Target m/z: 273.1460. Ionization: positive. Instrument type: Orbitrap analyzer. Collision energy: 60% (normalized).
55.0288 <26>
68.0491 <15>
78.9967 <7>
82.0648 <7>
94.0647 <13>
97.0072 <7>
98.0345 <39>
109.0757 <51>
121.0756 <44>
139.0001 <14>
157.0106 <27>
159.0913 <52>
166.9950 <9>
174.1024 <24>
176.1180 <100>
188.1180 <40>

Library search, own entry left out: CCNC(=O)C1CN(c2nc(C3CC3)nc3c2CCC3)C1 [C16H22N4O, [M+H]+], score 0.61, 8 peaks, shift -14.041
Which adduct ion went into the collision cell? [M+H]+
Which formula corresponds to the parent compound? C13H16N6O
SMILES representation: O=c1[nH]nc(CNc2nc(C3CC3)nc3c2CCC3)[nH]1
